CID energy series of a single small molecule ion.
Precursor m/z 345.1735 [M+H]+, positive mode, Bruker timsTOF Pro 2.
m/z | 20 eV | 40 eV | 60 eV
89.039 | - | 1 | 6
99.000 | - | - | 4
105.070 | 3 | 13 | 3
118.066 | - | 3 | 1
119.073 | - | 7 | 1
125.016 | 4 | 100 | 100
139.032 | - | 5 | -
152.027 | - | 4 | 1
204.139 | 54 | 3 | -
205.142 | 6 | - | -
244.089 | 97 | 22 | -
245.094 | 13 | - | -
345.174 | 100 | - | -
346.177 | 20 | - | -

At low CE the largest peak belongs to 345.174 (C20H26ClN2O+); by high CE, 125.016 (C7H6Cl+) is largest.
{"fragments": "244.089 C15H15ClN+, 204.139 C13H18NO+, 125.016 C7H6Cl+, 105.070 C8H9+", "formula": "C20H25ClN2O", "smiles": "OC1CCN(Cc2ccc(CNCc3ccccc3Cl)cc2)CC1"}
